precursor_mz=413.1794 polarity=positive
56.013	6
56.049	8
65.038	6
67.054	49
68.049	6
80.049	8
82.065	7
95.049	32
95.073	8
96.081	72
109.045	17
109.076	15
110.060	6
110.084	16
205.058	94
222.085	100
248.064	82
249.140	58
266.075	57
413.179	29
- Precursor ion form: [M+H]+
- Neutral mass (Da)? 412.1722
- Determine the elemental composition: C19H23F3N4O3
- Elemental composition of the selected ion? C19H24F3N4O3+
- Product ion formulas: 248.064 C9H9F3N3O2+; 222.085 C8H11F3N3O+; 205.058 C8H8F3N2O+; 110.084 C6H10N2+; 109.076 C6H9N2+; 96.081 C6H10N+; 95.049 C6H7O+; 67.054 C5H7+
- What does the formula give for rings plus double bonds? 9
- Detected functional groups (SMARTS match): urea, benzene ring, piperidine, trifluoromethyl
- Write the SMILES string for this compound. CCCCOc1ccc(NC(=O)N2CCC(c3nnc(C(F)(F)F)o3)CC2)cc1
- Instrument: Orbitrap ID-X, MSn scans merged into one pseudo-MS2
- Collision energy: NCE 15/20/30/40/60 merged
